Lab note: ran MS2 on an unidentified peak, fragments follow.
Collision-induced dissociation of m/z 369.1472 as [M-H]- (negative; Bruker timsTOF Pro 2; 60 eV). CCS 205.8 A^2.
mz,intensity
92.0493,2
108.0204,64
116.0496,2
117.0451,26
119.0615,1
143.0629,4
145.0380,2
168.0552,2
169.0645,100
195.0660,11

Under [M-H]-, neutral M equals 369.1472 + 1.0073 = 370.1545 Da.
formula_candidates=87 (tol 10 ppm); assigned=C21H18N6O; error=+0.7 ppm; rdbe=16
Diagnostic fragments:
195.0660 C11H7N4-, loss of C10H10N2O
117.0451 C7H5N2-, loss of C14H12N4O
108.0204 C4H2N3O-, loss of C17H15N3
Structural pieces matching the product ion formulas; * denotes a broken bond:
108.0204 *C(=O)Nc1cnn(*)c1
Hit: N-(1-benzyl-1H-pyrazol-4-yl)-4-[(pyrimidin-2-yl)amino]benzamide, C21H18N6O, O=C(Nc1cnn(Cc2ccccc2)c1)c1ccc(Nc2ncccn2)cc1
